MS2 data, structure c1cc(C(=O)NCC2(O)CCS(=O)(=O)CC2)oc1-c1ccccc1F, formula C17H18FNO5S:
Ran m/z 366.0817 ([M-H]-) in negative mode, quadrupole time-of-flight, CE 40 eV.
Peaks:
```text
161.041	1.000 C10H6FO-
218.063	0.531 C12H9FNO2-
63.964	0.224 O2S-
272.073	0.144 C15H11FNO3-
93.002	0.085 C2H5O2S-
170.061	0.065 C11H8NO-
140.071	0.049 C7H10NO2-
302.120	0.048 C17H17FNO3-
```
